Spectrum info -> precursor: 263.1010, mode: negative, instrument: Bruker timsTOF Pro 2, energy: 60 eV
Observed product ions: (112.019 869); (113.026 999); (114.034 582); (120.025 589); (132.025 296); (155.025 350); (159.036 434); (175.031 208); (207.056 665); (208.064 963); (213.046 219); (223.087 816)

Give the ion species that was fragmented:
[M-H]-
Calculate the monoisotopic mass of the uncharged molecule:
264.1074
Any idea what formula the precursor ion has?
C14H13F2N2O-
Main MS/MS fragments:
223.087 C14H11N2O-; 213.046 C12H6FN2O-; 208.064 C13H8N2O-; 207.056 C13H7N2O-
What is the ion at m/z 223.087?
C14H11N2O-
Q: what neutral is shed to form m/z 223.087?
F2H2
Which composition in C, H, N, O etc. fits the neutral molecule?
C14H14F2N2O
Hydrogen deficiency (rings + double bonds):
8
Does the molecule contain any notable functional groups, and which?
benzene ring, pyrimidine
Candidate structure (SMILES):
CCc1nc(-c2ccc(C(F)F)cc2)[nH]c(=O)c1C
